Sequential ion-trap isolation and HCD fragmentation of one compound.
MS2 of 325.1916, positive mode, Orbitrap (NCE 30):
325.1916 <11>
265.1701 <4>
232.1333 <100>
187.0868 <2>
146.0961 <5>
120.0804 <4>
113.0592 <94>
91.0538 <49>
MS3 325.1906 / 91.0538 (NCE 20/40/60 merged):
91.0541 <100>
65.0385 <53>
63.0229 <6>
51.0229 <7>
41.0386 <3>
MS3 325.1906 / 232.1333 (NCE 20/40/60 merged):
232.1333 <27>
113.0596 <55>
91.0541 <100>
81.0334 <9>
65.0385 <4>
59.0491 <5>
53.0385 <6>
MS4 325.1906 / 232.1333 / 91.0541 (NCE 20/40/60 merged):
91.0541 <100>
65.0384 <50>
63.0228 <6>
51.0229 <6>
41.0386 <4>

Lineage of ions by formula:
C20H25N2O2+, minus C13H18N2O2 gives C7H7+
C20H25N2O2+, minus C6H7N gives C14H18NO2+, minus C7H11NO2 gives C7H7+
Adduct: [M+H]+
Formula: C20H24N2O2
Smiles: COC(=O)C1(Nc2ccccc2)CCN(Cc2ccccc2)CC1
